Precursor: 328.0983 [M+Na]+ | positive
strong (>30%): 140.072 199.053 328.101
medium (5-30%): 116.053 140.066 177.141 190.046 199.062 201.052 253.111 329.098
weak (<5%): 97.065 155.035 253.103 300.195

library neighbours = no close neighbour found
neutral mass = 305.1086
candidate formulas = C8H21ClFN5O2S (+0.7 ppm), C16H19NO3S (+1.7 ppm), C9H22ClFN3O3P (+6.4 ppm), C14H16FN5S (-6.4 ppm), C7H18F2N5O4P (+8.6 ppm); 37 CHNOPSFCl formulas within 10 ppm
formula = C16H19NO3S
smiles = O=C(O)C1CCC(NC(=O)C2CSc3ccccc32)CC1
name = 4-(2,3-dihydro-1-benzothiophene-3-amido)cyclohexane-1-carboxylic acid
instrument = Bruker timsTOF Pro 2
collision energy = 20 eV
ccs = 180.1
